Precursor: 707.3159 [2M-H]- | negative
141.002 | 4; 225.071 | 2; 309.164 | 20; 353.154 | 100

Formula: C17H26N2O4S
Rdbe: 6
Groups: carboxylic acid; tertiary amine; sulfonamide; benzene ring; piperazine
Smiles: CC(C)(CCN1CCN(S(=O)(=O)c2ccccc2)CC1)CC(=O)O
Instrument: Bruker timsTOF Pro 2
Collision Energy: 60 eV
Ccs: 250.1
